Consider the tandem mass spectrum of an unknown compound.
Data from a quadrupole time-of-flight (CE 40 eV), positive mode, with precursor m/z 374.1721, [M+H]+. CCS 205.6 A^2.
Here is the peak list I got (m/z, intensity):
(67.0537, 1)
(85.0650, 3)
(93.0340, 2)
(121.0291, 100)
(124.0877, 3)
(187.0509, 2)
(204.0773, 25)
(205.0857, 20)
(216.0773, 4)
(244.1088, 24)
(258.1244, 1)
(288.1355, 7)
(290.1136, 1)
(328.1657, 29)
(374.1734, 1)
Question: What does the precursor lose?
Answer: CH2O2 (formic acid (or H2O + CO)) to 328.1657
Question: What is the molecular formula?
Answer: C19H23N3O5
Question: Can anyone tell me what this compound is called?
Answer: 2-methyl-2-{4-[4-(oxan-4-yloxy)benzamido]-1H-pyrazol-1-yl}propanoic acid
Question: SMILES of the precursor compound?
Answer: CC(C)(C(=O)O)n1cc(NC(=O)c2ccc(OC3CCOCC3)cc2)cn1
